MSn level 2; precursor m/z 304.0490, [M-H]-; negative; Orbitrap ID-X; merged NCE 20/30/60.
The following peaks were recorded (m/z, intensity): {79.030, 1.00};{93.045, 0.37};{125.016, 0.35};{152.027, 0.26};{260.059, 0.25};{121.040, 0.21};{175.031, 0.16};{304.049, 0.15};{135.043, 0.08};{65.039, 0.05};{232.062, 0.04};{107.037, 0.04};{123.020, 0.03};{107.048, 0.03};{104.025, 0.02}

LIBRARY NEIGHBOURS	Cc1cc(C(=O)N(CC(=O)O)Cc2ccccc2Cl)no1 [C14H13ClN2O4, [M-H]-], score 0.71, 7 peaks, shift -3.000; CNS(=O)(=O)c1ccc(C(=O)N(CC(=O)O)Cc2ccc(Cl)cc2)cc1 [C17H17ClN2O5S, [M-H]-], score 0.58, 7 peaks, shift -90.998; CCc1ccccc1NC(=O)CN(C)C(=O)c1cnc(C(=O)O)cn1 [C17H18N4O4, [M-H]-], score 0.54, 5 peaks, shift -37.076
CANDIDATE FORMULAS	C14H12ClN3O3 (-1.5 ppm), C9H21Cl2N3S2 (+2.9 ppm), C13H4FN9 (-3.6 ppm); 27 CHNOPSFCl formulas within 5 ppm
FORMULA	C14H12ClN3O3
FRAGMENTS	260.059 C13H11ClN3O-, 152.027 C8H7ClN-, 135.043 C6H5N3O-, 125.016 C7H6Cl-, 121.040 C6H5N2O-, 79.030 C4H3N2-
NEUTRAL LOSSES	CO2 (carbon dioxide) to 260.059
SMILES	O=C(O)CN(Cc1ccc(Cl)cc1)C(=O)c1ccnnc1
